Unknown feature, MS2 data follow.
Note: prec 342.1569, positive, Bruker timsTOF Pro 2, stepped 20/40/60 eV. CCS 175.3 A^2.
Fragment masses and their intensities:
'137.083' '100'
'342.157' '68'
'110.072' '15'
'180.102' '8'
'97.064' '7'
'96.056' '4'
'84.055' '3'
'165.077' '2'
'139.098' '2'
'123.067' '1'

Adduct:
[M+H]+
Monoisotopic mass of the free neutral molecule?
341.1488
Give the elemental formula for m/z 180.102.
C10H14NO2+
How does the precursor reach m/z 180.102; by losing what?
C7H6N4O
Candidate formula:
C17H19N5O3
How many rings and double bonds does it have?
11
Identified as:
3-ethoxy-4-(2-{3-methyl-5H,6H,7H,8H-[1,2,4]triazolo[4,3-a]pyrazin-7-yl}-2-oxoethoxy)benzonitrile
Molecular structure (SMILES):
n12c(C)nnc1CN(C(=O)COc1ccc(C#N)cc1OCC)CC2
